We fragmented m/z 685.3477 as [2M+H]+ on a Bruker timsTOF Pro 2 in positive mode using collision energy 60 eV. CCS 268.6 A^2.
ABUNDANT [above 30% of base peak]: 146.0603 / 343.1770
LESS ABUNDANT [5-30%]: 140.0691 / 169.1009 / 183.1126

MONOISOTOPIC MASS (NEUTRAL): 342.1692. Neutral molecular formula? C18H22N4O3. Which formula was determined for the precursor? C36H45N8O6+. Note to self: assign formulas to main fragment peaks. 343.1770 C18H23N4O3+, 183.1126 C9H15N2O2+, 146.0603 C9H8NO+. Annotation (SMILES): CNC(=O)C1CC(=O)N(C2CN(Cc3ccc(OC)c(C#N)c3)C2)C1.
